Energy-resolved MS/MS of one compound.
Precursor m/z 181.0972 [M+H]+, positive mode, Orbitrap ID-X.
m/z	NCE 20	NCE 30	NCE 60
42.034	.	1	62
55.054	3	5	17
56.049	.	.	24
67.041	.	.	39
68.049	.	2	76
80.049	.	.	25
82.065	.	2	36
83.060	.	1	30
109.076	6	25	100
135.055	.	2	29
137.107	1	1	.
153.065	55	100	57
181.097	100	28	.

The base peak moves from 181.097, C9H13N2O2+, at the lowest energy to 109.076, C6H9N2+, at the highest.
1. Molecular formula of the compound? C9H12N2O2
2. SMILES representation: c1(C2CCC2)c(C(=O)O)cnn1C
